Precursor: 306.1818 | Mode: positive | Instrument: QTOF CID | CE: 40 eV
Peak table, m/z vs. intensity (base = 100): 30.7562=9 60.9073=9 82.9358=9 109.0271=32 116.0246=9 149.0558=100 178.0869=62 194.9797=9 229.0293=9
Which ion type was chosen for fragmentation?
[M+H]+
Calculate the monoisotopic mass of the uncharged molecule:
305.1739
Which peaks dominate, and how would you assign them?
178.0869 C10H12NO2+, 109.0271 C6H5O2+
Write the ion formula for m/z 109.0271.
C6H5O2+
Precursor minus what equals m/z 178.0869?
C6H12N2O
Deduce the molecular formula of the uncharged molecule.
C16H23N3O3
Which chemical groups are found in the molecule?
amide, tertiary amine, piperazine, furan
What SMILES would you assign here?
Cc1occc1C(=O)N1CCN(C(C)C(=O)NC2CC2)CC1
What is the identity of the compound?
N-cyclopropyl-2-[4-(2-methylfuran-3-carbonyl)piperazin-1-yl]propanamide
